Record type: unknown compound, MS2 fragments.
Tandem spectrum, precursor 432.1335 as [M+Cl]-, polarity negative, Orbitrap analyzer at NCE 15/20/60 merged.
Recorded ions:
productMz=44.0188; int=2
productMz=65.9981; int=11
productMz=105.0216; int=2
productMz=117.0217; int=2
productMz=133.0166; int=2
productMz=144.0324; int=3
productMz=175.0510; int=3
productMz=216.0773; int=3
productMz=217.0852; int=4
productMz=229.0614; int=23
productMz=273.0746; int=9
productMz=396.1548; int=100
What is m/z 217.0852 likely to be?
C11H11N3O2-
Detected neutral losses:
ClH (hydrogen chloride) to 396.1548
Q: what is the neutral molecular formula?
C21H23N3O5
Structure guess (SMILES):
CCC(Nc1c(Nc2cccc(C(=O)N(C)C)c2O)c(=O)c1=O)c1ccc(C)o1
Name:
Navarixin
